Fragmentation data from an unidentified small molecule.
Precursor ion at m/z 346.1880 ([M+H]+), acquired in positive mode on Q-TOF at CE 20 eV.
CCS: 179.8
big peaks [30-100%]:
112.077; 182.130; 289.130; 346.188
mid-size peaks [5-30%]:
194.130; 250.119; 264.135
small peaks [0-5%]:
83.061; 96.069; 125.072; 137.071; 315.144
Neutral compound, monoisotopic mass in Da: 345.1801
Which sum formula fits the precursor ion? C17H24N5O3+
Dominant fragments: 289.130 C14H17N4O3+; 182.130 C9H16N3O+; 112.077 C6H10NO+
Formula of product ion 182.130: C9H16N3O+
Which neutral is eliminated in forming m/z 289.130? C3H7N
What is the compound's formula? C17H23N5O3
Total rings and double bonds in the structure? 9
Groups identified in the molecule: amide, tertiary amine, morpholine, imidazole
Structural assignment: CN1CCOC(CNC(=O)c2ncoc2C2CC2)C1c1cncn1C
